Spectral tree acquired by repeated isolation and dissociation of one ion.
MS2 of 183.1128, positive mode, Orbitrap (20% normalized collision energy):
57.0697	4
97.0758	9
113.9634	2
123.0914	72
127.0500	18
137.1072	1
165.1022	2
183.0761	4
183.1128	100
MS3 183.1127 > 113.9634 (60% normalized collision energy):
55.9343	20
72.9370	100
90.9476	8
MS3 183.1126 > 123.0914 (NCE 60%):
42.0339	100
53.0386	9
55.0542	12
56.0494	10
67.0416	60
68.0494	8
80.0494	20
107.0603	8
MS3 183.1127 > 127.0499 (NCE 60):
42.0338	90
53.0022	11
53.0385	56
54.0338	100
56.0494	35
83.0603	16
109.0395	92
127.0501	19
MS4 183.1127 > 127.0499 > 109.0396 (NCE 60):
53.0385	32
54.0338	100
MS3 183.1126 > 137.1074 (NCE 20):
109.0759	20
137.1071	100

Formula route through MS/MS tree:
C9H15N2O2+ -(C2H4O2)-> C7H11N2+
C9H15N2O2+ -(C4H8)-> C5H7N2O2+ -(H2O)-> C5H5N2O+
C9H15N2O2+ -(CH2O2)-> C8H13N2+
Give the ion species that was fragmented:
[M+H]+
Formula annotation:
C9H14N2O2
Tentative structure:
Cc1n[nH]c(C)c1C(C)CC(=O)O
